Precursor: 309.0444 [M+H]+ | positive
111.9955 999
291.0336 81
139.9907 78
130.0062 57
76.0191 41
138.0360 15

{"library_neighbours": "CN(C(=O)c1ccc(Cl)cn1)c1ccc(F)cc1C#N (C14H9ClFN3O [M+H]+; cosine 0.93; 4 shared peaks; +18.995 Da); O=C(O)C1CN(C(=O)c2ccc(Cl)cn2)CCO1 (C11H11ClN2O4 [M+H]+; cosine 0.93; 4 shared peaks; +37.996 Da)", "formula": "C14H10ClFN2O3", "groups": "ester; amide; methoxy; benzene ring; pyridine; aryl fluoride; aryl chloride", "smiles": "COC(=O)c1ccc(NC(=O)c2ccc(Cl)cn2)c(F)c1", "instrument": "Bruker timsTOF Pro 2", "collision_energy": "40 eV", "ccs": "171.9"}
